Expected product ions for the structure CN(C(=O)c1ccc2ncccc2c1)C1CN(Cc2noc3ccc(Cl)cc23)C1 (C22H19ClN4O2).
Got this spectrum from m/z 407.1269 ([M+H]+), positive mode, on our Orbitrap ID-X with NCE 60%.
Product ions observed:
mz_array: [68.0493,128.0493,146.0600,156.0441,166.0052,169.0758,210.1020,211.0866,222.1028,224.1182,225.1026,254.1288]
intensity_array: [0.05,0.02,0.02,0.25,0.04,0.03,0.03,0.05,0.02,0.06,0.07,1.00]
label: ["C4H6N+","C9H6N+",null,"C10H6NO+","C8H5ClNO+","C11H9N2+","C13H12N3+","C13H11N2O+","C14H12N3+","C14H14N3+","C14H13N2O+","C15H16N3O+"]
